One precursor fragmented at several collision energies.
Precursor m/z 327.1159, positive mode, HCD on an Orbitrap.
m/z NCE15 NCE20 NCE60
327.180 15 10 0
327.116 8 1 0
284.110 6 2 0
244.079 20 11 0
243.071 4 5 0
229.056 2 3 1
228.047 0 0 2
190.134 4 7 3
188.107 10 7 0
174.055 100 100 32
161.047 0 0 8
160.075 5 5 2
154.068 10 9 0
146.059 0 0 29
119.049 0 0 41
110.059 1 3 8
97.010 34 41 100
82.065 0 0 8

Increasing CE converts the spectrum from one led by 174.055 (C10H8NO2+) to one led by 97.010 (C5H5S+).
adduct: [M+H]+
fragments: 174.055 C10H8NO2+; 154.068 C8H12NS+; 146.059 C9H8NO+; 97.010 C5H5S+
formula: C18H18N2O2S
smiles: COc1ccc2cc(C(=O)N(Cc3ccsc3)C3CC3)[nH]c2c1
